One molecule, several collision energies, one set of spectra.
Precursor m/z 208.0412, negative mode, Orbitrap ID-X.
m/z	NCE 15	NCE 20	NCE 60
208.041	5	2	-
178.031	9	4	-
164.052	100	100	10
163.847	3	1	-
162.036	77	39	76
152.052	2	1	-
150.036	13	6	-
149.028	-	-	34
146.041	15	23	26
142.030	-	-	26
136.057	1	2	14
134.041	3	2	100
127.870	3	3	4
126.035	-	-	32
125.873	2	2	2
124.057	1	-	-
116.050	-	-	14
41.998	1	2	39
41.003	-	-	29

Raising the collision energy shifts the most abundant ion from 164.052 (C9H7FNO-) to 134.041 (C8H5FN-).
Adduct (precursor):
[M-H]-
Assigned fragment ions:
164.052 C9H7FNO-, 162.036 C9H5FNO-, 150.036 C8H5FNO-, 149.028 C8H4FNO-, 146.041 C9H5FN-, 142.030 C9H4NO-, 136.057 C8H7FN-, 134.041 C8H5FN-
Identify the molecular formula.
C10H8FNO3
Structural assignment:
C1(=O)CC(C(=O)O)c2ccc(F)cc2N1
